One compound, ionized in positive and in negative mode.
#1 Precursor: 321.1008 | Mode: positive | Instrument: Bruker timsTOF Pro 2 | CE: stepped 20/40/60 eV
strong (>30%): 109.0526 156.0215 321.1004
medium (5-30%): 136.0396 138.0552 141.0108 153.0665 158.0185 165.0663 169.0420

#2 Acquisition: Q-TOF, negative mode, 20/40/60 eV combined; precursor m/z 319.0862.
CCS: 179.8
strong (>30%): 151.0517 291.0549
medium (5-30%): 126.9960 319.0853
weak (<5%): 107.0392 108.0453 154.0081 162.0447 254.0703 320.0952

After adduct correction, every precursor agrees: 320.0935 from 321.1008 as [M+H]+; 320.0935 from 319.0862 as [M-H]-.
1. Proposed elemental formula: C16H17ClN2O3
2. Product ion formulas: from the [M+H]+ precursor, 169.0420 C9H10ClO+, 165.0663 C8H9N2O2+, 156.0215 C7H7ClNO+, 141.0108 C7H6ClO+, 136.0396 C7H6NO2+
3. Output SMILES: CCOc1cc(Cl)ccc1CNC(=O)c1ccc(=O)n(C)c1
4. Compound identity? N-[(4-chloro-2-ethoxyphenyl)methyl]-1-methyl-6-oxo-1,6-dihydropyridine-3-carboxamide
